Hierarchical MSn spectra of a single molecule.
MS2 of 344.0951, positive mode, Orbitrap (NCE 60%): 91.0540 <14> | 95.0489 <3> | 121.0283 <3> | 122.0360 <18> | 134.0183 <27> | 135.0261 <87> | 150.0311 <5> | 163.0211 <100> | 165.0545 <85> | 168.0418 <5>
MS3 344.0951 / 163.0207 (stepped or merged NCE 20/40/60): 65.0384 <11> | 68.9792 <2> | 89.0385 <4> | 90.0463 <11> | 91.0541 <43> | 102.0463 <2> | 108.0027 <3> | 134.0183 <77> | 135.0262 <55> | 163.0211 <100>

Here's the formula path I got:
C18H18NO4S+, minus C9H11NO3 gives C9H7OS+
1. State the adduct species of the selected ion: [M+H]+
2. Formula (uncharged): C18H17NO4S
3. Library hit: N-{[4-(furan-3-yl)thiophen-2-yl]methyl}-2,3-dimethoxybenzamide
4. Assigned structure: COc1cccc(C(=O)NCc2cc(-c3ccoc3)cs2)c1OC
